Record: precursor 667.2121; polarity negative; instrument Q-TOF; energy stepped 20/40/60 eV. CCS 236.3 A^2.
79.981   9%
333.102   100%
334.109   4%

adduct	[2M-H]-
formula	C15H18N4O3S
rdbe	9
smiles	NS(=O)(=O)C1CCCN(C(=O)c2ccn(-c3ccccc3)n2)C1
